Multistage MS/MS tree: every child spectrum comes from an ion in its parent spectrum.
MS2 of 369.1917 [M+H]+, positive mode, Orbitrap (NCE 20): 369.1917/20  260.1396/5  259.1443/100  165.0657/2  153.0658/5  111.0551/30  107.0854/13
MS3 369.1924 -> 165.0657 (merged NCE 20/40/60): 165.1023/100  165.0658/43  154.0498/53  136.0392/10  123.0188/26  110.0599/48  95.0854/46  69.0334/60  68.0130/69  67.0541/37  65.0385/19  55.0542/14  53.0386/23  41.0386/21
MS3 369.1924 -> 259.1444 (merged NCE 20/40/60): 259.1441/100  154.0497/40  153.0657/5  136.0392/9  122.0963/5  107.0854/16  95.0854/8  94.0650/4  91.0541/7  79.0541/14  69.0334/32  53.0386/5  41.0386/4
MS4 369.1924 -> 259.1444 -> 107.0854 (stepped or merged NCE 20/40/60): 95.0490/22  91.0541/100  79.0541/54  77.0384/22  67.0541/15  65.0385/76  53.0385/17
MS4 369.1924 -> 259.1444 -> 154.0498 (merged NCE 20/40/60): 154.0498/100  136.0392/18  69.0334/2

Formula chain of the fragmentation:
C20H25N4O3+ -(C12H16N2O)-> C8H9N2O2+
C20H25N4O3+ -(C5H6N2O)-> C15H19N2O2+ -(C7H8N2O2)-> C8H11+
1. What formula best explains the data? C20H24N4O3
2. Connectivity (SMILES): Cc1cnc(OCC23CCCC2CN(C(=O)c2cc(C4CC4)on2)C3)nc1
3. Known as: 2-{[2-(5-cyclopropyl-1,2-oxazole-3-carbonyl)-octahydrocyclopenta[c]pyrrol-3a-yl]methoxy}-5-methylpyrimidine
